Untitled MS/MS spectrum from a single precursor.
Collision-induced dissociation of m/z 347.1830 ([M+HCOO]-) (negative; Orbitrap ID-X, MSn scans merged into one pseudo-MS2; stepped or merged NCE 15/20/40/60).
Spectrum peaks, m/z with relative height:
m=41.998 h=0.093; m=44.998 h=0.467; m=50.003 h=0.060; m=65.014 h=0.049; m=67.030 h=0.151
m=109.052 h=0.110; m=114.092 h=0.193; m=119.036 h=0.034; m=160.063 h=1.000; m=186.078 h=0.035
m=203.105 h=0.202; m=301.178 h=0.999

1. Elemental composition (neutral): C15H22N6O
2. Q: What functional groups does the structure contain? amide, pyrazole
3. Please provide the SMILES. c1cnn(-c2ccc(NCCNC(=O)C(CC)CC)nn2)c1
